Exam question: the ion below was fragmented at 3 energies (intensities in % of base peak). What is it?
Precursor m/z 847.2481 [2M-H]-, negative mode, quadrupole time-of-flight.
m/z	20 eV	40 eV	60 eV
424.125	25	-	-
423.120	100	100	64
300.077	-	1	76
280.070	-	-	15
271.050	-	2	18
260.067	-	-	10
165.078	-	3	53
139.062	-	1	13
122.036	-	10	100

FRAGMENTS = 271.050 C12H7F4N2O-; 165.078 C7H9N4O-; 139.062 C5H7N4O-; 122.036 C5H4N3O-
FORMULA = C18H16F4N6O2
SMILES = O=C(CCc1nnc[nH]1)N1CCC(c2nc(-c3ccc(F)cc3)no2)(C(F)(F)F)C1
